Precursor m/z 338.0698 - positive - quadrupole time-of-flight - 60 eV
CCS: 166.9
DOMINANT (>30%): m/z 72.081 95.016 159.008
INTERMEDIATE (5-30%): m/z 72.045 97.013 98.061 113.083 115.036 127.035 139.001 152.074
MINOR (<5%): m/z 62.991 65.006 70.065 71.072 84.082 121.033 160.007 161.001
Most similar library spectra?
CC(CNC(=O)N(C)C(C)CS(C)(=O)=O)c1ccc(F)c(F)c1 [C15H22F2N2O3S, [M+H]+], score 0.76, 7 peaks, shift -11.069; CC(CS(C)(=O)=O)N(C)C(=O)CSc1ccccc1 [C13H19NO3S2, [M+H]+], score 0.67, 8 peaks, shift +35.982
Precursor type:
[M+H]+
Q: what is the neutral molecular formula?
C13H17F2NO3S2
Top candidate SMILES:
CC(CS(C)(=O)=O)N(C)C(=O)CSc1ccc(F)c(F)c1
